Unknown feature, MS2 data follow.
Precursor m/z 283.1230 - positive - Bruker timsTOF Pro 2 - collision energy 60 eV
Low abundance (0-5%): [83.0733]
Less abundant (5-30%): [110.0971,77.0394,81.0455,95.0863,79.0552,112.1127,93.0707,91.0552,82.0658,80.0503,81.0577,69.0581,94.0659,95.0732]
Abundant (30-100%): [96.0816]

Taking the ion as [M+H]+, the neutral mass is 283.1230 - 1.0073 = 282.1157 Da.
Of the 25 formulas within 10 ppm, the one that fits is C12H18N4O2S (+2.4 ppm, RDBE 6).
Here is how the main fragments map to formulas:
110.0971 C7H12N+, loss of C5H7N3O2S
96.0816 C6H10N+, loss of C6H9N3O2S
95.0863 C7H11+, loss of C5H8N4O2S
81.0455 C4H5N2+, loss of C8H14N2O2S
77.0394 C6H5+, loss of C6H14N4O2S
Substructure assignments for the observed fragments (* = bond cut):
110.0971 *NC1(*)CCCC(C)C1
95.0863 *C1(*)CCCC(C)C1
81.0455 *c1cnc(C)[nH]1
Solution: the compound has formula C12H18N4O2S and SMILES Cc1ncc(S(=O)(=O)NC2(C#N)CCCC(C)C2)[nH]1.
Can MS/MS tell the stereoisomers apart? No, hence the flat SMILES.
